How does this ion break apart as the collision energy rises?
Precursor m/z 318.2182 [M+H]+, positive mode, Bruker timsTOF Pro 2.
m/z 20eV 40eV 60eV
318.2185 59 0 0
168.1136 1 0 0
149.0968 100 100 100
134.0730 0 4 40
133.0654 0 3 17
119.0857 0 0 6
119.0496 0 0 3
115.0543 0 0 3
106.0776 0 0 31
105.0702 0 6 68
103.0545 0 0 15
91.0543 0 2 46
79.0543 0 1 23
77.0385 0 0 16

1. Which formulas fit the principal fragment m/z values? 149.0968 C10H13O+, 134.0730 C7H8N3+, 133.0654 C9H9O+, 106.0776 C8H10+, 105.0702 C8H9+, 103.0545 C8H7+, 91.0543 C7H7+, 79.0543 C6H7+
2. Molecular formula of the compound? C18H27N3O2
3. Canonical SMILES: COc1c(C)cc(CN2CCCC(N3CCNC3=O)C2)cc1C
